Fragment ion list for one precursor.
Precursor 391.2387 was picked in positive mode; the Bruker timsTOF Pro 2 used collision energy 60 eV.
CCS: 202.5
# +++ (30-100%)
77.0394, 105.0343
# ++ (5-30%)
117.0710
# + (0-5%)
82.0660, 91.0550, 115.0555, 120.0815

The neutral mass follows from [M+H]+ as 391.2387 - 1.0073 = 390.2314 Da.
47 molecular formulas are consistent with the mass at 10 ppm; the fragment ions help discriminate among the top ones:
C18H30N8S 0.0 ppm, 100%
C22H31FN2O3 -1.1 ppm, 100%
C25H30N2O2 +1.8 ppm, 100%
C20H31ClN6 +4.0 ppm, 100%
Fragment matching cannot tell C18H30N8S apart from C25H30N2O2; the correct formula is C25H30N2O2 (+1.8 ppm, RDBE 12).
Working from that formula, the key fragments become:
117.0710 C9H9+, loss of C16H22N2O2
105.0343 C7H5O+, loss of C18H26N2O; benzoyl
91.0550 C7H7+, loss of C18H24N2O2; benzyl/tropylium
77.0394 C6H5+, loss of C19H26N2O2; phenyl
It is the C25H30N2O2 compound drawn as CC1(C)CC(c2ccccc2)CN1C(=O)C1CCN(C(=O)c2ccccc2)CC1.
